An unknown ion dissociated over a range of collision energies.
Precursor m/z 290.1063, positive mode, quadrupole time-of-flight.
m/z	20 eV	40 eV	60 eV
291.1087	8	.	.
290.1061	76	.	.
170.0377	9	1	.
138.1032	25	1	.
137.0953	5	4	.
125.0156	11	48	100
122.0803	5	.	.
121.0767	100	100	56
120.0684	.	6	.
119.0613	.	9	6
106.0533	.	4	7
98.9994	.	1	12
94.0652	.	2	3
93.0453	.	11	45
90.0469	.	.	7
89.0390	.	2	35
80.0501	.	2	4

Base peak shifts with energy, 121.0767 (C7H9N2+) first, then 125.0156 (C7H6Cl+) at the top of the ramp.
1. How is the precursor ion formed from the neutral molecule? [M+H]+
2. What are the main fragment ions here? 138.1032 C7H12N3+; 125.0156 C7H6Cl+; 121.0767 C7H9N2+; 93.0453 C5H5N2+; 89.0390 C7H5+
3. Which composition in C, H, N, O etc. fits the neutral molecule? C15H16ClN3O
4. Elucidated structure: Cc1nccnc1C(C)NC(=O)Cc1ccc(Cl)cc1
